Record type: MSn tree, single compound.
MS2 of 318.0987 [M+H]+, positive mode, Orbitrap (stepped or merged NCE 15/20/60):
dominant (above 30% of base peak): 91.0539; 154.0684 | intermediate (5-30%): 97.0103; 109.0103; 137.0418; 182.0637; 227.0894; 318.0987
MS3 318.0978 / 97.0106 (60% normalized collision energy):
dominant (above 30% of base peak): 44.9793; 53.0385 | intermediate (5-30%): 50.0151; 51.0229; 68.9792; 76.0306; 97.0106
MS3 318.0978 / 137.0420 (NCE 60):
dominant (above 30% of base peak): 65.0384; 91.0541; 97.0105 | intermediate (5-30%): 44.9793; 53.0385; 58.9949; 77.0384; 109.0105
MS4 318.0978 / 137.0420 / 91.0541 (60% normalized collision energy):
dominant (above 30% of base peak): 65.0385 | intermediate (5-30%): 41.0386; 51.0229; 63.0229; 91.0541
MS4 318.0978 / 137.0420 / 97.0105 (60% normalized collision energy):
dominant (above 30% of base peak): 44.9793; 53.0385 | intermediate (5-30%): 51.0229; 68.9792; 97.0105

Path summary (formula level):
C17H20NOS2+, minus C12H15NOS gives C5H5S+
C17H20NOS2+, minus C9H11NOS gives C8H9S+, minus CH2S gives C7H7+
C17H20NOS2+, minus C9H11NOS gives C8H9S+, minus C3H4 gives C5H5S+
FORMULA	C17H19NOS2
SMILES	O=C(CSCc1ccccc1)NCC1(c2ccsc2)CC1
NAME	2-(benzylsulfanyl)-N-{[1-(thiophen-3-yl)cyclopropyl]methyl}acetamide
